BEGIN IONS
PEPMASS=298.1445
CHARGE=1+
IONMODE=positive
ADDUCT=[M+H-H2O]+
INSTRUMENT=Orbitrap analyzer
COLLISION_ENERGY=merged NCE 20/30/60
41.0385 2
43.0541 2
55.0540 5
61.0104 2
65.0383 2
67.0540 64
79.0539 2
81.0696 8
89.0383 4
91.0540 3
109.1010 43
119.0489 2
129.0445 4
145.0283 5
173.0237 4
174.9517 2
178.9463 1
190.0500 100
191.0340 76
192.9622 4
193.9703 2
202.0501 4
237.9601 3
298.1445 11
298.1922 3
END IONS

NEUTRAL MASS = 315.1471
FORMULA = C18H21NO4
PRECURSOR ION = C18H20NO3+
FRAGMENTS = 190.0500 C10H8NO3+, 109.1010 C8H13+, 81.0696 C6H9+, 67.0540 C5H7+, 55.0540 C4H7+
SMILES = O=C(NCC1(O)CCCCCC1)c1cc2ccccc2oc1=O
